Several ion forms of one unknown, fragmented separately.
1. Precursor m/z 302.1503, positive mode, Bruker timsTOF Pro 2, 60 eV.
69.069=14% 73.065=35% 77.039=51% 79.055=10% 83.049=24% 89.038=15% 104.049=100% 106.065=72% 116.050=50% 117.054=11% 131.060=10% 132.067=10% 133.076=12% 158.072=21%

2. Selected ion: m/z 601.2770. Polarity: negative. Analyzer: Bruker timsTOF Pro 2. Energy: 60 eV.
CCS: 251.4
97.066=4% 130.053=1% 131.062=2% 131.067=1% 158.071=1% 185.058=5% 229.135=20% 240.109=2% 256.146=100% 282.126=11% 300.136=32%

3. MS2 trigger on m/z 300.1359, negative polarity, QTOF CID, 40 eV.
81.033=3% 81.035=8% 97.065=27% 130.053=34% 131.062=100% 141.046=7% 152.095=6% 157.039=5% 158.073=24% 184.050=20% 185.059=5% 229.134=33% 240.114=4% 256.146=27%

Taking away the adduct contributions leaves 301.1430 from 302.1503 as [M+H]+, 301.1421 from 601.2770 as [2M-H]-, 301.1432 from 300.1359 as [M-H]-.
Formula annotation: C16H19N3O3. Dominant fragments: from the [M-H]- precursor, 256.146 C15H18N3O-; 184.050 C10H6N3O-; 158.073 C9H8N3-; 97.065 C6H9O-; 81.035 C5H5O-. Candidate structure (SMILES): O=C(CC(C)(C)CC(=O)O)Nc1cnn(-c2ccccc2)c1. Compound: 3,3-dimethyl-4-[(1-phenyl-1H-pyrazol-4-yl)carbamoyl]butanoic acid.
